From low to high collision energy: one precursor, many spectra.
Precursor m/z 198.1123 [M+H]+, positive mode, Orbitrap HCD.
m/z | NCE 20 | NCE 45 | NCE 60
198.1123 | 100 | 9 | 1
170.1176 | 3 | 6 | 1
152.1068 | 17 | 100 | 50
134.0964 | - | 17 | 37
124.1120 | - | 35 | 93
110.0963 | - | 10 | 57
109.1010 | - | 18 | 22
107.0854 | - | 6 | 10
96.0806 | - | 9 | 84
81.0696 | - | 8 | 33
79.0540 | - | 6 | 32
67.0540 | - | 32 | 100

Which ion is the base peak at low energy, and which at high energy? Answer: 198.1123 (C10H16NO3+) and 67.0540 (C5H7+), respectively.
FRAGMENTS: 152.1068 C9H14NO+; 134.0964 C9H12N+; 124.1120 C8H14N+; 110.0963 C7H12N+; 109.1010 C8H13+; 107.0854 C8H11+; 96.0806 C6H10N+; 81.0696 C6H9+
FORMULA: C10H15NO3
SMILES: O=C1CCCCC2(C(=O)O)CCCN12
